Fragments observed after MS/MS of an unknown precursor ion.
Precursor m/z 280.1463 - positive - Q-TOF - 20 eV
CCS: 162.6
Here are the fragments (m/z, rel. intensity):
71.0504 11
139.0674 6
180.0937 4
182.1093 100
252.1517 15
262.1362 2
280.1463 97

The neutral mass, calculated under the [M+H]+ assumption, is 280.1463 - 1.0073 = 279.1390 Da.
Mass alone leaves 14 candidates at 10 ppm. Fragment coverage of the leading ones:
C15H22NO2P +0.7 ppm, 92%
C14H18FN3O2 +2.6 ppm, 92%
C17H17N3O +6.7 ppm, 88%
C7H15F2N9O +8.1 ppm, 79%
C14H18FN3O2 and C15H22NO2P tie on the fragments. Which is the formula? C14H18FN3O2 (+2.6 ppm, RDBE 7).
Assign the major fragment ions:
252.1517 C13H19FN3O+, loss of carbon monoxide (CO)
182.1093 C9H13FN3+, loss of C5H6O2
180.0937 C9H11FN3+, loss of C5H8O2
139.0674 C7H8FN2+, loss of C7H11NO2
71.0504 C4H7O+, loss of C10H12FN3O
Fragment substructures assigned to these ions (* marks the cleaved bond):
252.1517 *CCC(*)C(=O)N1CCN(c2cccc(F)n2)CC1
182.1093 *N1CCN(c2cccc(F)n2)CC1
180.0937 *N1CCN(c2cccc(F)n2)CC1
71.0504 *C1CCCO1
These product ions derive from O=C(C1CCCO1)N1CCN(c2cccc(F)n2)CC1, molecular formula C14H18FN3O2.
Closely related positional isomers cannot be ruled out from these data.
